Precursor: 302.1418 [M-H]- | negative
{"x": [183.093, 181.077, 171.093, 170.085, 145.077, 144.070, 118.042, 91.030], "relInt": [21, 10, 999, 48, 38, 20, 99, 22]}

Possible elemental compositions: C15H18FN5O (-1.5 ppm), C18H17N5 (+2.2 ppm), C14H22FNO5 (+2.9 ppm), C12H19F2N5O2 (-5.3 ppm), C8H23FN5O4P (+6.3 ppm); 22 CHNOPSFCl formulas within 10 ppm
Which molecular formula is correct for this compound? C18H17N5
Which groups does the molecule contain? nitrile, benzene ring, pyridine, pyrrolidine, imidazole
Deduced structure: Cc1ccc2[nH]c(C3CCCN3c3ccc(C#N)cn3)nc2c1
MS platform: Bruker timsTOF Pro 2
Which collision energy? 40 eV
Collision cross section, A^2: 178.4
